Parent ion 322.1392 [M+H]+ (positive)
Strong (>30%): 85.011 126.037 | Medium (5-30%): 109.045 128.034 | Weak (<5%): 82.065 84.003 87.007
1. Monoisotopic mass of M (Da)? 321.1311
2. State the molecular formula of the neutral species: C16H20FN3OS
3. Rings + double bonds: 8
4. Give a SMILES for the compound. Cc1nc(C(C)NC(=O)NCCCc2cccc(F)c2)cs1
5. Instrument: Bruker timsTOF Pro 2
6. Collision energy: 60 eV
7. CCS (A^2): 168.8
